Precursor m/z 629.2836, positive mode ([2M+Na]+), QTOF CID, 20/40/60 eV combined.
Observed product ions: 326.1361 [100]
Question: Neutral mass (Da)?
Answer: 303.1471
Question: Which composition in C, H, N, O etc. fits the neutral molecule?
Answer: C17H21NO4
